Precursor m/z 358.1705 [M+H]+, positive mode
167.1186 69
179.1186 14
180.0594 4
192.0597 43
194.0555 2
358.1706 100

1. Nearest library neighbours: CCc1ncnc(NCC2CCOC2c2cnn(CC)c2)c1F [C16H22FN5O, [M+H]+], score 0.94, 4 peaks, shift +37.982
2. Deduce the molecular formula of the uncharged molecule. C18H23N5OS
3. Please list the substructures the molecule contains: thiophene, pyrazole, pyrimidine
4. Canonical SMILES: c1csc2nc(CC)nc(NCC3CCOC3c3ccnn3CC)c12
5. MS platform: Bruker timsTOF Pro 2
6. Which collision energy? 20 eV
7. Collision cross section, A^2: 185.3
